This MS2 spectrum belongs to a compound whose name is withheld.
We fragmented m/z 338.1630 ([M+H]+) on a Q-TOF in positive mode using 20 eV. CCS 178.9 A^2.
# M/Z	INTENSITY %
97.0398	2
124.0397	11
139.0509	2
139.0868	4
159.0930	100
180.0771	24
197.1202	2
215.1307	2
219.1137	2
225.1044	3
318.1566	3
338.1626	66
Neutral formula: C15H20FN5O3. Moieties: amide; aniline nitrogen; pyrrolidine. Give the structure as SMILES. Cc1nnc(N2CC(F)CC2CN(C)C(=O)c2c(C)noc2C)o1.
